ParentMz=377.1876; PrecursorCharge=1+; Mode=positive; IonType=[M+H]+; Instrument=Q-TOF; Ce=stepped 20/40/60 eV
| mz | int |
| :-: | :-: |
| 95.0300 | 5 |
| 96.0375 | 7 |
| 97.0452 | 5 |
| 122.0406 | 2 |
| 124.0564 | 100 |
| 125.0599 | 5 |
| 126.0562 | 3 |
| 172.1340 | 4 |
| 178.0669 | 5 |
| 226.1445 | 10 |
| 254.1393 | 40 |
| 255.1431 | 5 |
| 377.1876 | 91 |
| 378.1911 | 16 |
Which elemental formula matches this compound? C20H25FN2O4
Suggested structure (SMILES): O=C1CC(C(=O)N2CCOCC3(CCOCC3)C2)CN1c1ccc(F)cc1
